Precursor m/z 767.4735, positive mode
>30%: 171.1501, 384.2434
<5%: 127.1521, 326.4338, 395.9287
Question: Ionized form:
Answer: [2M+H]+
Question: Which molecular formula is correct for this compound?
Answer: C21H29N5O2
Question: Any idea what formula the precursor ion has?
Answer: C42H59N10O4+
Question: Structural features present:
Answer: tertiary amine, urea, benzene ring, piperazine, pyrazole
Question: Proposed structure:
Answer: CCc1c(NC(=O)N2CCN(CC)C3(CCOC3)C2)cnn1-c1ccccc1
Question: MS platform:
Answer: Bruker timsTOF Pro 2
Question: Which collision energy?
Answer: 20 eV
Question: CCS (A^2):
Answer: 266.3
